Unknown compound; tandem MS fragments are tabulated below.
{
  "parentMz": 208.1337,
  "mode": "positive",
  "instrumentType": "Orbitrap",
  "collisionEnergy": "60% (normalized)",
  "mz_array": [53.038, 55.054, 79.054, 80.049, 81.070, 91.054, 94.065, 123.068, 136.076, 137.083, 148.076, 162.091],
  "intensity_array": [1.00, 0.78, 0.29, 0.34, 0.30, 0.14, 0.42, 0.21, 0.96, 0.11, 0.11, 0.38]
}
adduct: [M+H]+
formula: C12H17NO2
name: Ciclopirox
smiles: Cc1cc(C2CCCCC2)n(O)c(=O)c1
